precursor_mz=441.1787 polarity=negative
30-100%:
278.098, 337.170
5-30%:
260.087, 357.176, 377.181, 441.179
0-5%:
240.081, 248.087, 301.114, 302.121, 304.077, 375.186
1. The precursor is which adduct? [M-H]-
2. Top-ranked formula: C25H25F3N2O2
3. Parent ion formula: C25H24F3N2O2-
4. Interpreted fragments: 357.176 C24H22FN2-; 260.087 C18H11FN-
5. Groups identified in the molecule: carboxylic acid; tertiary amine; benzene ring; indole; aryl fluoride
6. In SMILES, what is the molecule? CC1Cc2c([nH]c3ccccc23)C(c2c(F)cc(C=CC(=O)O)cc2F)N1CC(C)(C)F
7. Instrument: Orbitrap ID-X
8. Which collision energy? 30% (normalized)
